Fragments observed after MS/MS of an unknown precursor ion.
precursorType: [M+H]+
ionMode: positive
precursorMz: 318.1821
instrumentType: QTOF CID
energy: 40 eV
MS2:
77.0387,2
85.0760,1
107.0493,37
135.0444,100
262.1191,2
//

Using [M+H]+, the arithmetic 318.1821 - 1.0073 gives 317.1748 Da for M.
Searched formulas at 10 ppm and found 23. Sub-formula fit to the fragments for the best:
C10H23N9OS +0.6 ppm, 100%
C17H23N3O3 +2.8 ppm, 100%
C12H24ClN7O +5.5 ppm, 100%
C11H24N7O2P +6.0 ppm, 100%
C10H20FN9O2 +7.6 ppm, 100%
Parsimony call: C17H23N3O3 (+2.8 ppm, RDBE 8) beats C10H23N9OS, which covers the fragments equally but needs more heteroatom kinds.
Fragment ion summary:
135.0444 C8H7O2+, loss of C9H17N3O
107.0493 C7H7O+, loss of C10H17N3O2
Observed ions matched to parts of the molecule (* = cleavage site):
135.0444 *Cc1ccc(C(=O)O*)cc1
107.0493 *C(=O)c1ccc(*)cc1
Pretty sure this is tert-butyl 4-{[(5-propyl-1,3,4-oxadiazol-2-yl)amino]methyl}benzoate, C17H23N3O3, SMILES CCCc1nnc(NCc2ccc(C(=O)OC(C)(C)C)cc2)o1.
